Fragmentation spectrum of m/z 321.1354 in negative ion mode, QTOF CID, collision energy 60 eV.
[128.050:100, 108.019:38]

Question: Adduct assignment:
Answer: [M-H]-
Question: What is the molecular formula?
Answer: C18H18N4O2
Question: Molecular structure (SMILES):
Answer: c1cccc2nccc(C(=O)Nc3cnn(CC4CCCO4)c3)c12
